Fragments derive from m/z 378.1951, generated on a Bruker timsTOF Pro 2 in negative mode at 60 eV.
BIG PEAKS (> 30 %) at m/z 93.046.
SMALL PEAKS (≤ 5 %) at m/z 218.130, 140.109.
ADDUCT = [M+Cl]-
CANDIDATE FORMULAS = C20H29N3O2 (-0.8 ppm), C19H34ClNO2 (-6.1 ppm), C14H31F2N3O4 (-7.5 ppm); 18 CHNOPSFCl formulas within 10 ppm
FORMULA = C20H29N3O2
SMILES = C1CC(C(=O)Nc2ccncc2)CCC1NC(=O)CC1CCCCC1
NAME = 4-(2-cyclohexylacetamido)-N-(pyridin-4-yl)cyclohexane-1-carboxamide
